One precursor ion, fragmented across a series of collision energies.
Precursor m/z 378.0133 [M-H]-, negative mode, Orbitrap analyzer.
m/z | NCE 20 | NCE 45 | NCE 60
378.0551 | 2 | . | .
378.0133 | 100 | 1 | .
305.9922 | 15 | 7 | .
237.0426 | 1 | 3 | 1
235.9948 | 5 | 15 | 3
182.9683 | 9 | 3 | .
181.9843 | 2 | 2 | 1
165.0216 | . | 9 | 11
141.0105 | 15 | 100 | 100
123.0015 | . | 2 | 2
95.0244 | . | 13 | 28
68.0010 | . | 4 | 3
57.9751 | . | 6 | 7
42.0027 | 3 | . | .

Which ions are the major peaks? 305.9922 C13H9ClN3S2-. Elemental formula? C16H14ClN3O2S2. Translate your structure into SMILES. Cc1cc(Cl)ccc1OC(C)C(=O)Nc1nnc(-c2cccs2)s1.
